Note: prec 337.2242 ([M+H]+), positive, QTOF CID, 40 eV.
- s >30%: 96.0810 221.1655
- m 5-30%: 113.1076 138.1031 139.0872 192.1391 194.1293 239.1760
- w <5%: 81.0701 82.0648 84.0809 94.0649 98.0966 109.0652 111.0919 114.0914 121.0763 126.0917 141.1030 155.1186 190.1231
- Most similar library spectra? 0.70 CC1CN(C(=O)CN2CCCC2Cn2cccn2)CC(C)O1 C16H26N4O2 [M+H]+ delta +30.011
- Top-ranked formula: C17H28N4O3
- Annotated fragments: 239.1760 C13H23N2O2+; 221.1655 C13H21N2O+; 194.1293 C10H16N3O+; 192.1391 C12H18NO+; 139.0872 C7H11N2O+; 138.1031 C7H12N3+; 113.1076 C6H13N2+; 96.0810 C6H10N+
- Marker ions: 84.0809 = tetrahydropyridinium (piperidine type)
- Substructures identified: amide, alcohol, tertiary amine, piperidine
- Canonical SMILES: CCc1nc(CN2CCCC(NC(=O)CC3(O)CCCC3)C2)no1
